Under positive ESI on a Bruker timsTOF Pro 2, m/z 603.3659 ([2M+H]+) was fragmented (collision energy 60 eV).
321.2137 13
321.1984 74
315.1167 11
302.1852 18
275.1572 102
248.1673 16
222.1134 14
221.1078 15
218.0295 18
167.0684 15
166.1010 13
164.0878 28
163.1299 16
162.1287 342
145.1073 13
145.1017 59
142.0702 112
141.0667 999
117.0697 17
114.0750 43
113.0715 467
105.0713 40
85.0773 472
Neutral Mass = 301.1790
Formula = C17H23N3O2
Fragments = 162.1287 C11H16N+, 145.1017 C11H13+, 141.0667 C6H9N2O2+, 113.0715 C5H9N2O+, 85.0773 C4H9N2+
Smiles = Cc1ccccc1C1CCCN1C(=O)CN1CCNCC1=O
